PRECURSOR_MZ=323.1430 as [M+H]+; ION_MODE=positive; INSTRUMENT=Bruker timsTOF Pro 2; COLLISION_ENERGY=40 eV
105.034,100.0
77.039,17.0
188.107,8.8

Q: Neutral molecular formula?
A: C16H22N2O3S
Q: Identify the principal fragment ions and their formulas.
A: 188.107 C12H14NO+, 105.034 C7H5O+, 77.039 C6H5+
Q: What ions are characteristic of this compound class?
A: 105.034 = benzoyl; 77.039 = phenyl
Q: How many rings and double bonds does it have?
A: 7
Q: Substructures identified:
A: amide; sulfonamide; benzene ring; piperidine; pyrrolidine
Q: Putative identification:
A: 1-benzoyl-3-(pyrrolidine-1-sulfonyl)piperidine
Q: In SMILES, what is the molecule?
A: O=C(c1ccccc1)N1CCCC(S(=O)(=O)N2CCCC2)C1
